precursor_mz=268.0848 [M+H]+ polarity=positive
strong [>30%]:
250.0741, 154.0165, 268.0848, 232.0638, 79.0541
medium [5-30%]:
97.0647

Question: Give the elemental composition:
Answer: C12H14ClN3O2
Question: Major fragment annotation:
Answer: 250.0741 C12H13ClN3O+; 232.0638 C12H11ClN3+; 154.0165 C6H5ClN3+
Question: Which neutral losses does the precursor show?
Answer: H2O (water) to 250.0741; H4O2 (two waters) to 232.0638
Question: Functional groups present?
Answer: alcohol; pyrimidine; aryl chloride
Question: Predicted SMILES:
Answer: n1(C2CC(O)C(CO)C2)ccc2c(Cl)ncnc21
Question: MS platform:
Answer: Orbitrap ID-X
Question: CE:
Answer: NCE 20
